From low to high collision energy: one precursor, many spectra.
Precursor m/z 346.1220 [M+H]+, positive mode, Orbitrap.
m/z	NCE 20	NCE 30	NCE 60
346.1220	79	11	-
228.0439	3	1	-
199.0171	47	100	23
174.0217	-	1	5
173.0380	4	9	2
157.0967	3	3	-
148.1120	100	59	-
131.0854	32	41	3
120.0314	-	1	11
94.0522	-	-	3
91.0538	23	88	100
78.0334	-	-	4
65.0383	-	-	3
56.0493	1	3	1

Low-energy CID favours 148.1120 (C10H14N+), whereas high-energy CID favours 91.0538 (C7H7+).
fragments: 199.0171 C7H7N2O3S+, 148.1120 C10H14N+, 131.0854 C10H11+, 120.0314 C6H4N2O+, 91.0538 C7H7+
formula: C17H19N3O3S
smiles: C(=O)(Nc1ccc(S(C)(=O)=O)cn1)N1CC(C)(c2ccccc2)C1
